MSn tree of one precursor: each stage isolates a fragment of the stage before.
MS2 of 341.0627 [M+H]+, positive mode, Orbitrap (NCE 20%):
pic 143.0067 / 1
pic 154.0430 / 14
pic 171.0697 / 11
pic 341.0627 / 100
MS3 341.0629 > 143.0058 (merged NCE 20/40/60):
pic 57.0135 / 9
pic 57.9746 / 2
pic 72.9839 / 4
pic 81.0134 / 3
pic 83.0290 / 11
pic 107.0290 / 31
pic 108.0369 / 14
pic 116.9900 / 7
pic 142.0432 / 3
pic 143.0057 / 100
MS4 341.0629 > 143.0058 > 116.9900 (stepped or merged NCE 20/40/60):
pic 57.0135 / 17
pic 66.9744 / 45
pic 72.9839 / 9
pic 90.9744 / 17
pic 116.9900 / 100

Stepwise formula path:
C14H15ClFN4OS+ -(C7H10N4OS)-> C7H5ClF+ -(C2H2)-> C5H3ClF+
formula: C14H14ClFN4OS
smiles: Cc1nnc(N2CC(NC(=O)Cc3c(F)cccc3Cl)C2)s1
